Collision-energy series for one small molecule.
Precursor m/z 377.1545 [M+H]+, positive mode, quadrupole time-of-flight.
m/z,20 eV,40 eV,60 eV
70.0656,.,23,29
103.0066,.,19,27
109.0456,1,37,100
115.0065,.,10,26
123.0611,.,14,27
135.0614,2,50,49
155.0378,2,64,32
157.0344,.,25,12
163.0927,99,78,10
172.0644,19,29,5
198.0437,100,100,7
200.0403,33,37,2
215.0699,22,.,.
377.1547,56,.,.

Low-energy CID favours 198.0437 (C8H9ClN3O+), whereas high-energy CID favours 109.0456 (C7H6F+).
Formula:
C19H22ClFN4O
Which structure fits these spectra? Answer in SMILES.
O=C(NCC1(Cc2ccc(F)cc2)CC1)N1CCC(n2cc(Cl)cn2)C1
